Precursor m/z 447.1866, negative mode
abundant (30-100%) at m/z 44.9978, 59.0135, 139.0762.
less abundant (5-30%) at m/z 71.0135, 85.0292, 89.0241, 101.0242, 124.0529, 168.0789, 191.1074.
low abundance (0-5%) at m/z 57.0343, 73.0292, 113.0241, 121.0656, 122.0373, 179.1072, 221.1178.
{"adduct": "[M+HCOO]-", "formula": "C19H30O9", "diagnostic_ions": "113.0241 = hexuronic-acid or hexose ring fragment; 59.0135 = acetate or sugar cross-ring ion", "np_class": "Terpenoids / Apocarotenoids / Megastigmanes", "smiles": "CC(C=CC1(O)C2(C)COC1(C)CC(=O)C2)OC1OC(CO)C(O)C(O)C1O", "name": "Spionoside B", "main_family": "Capparaceae", "instrument": "Orbitrap ID-X", "collision_energy": "NCE 60"}
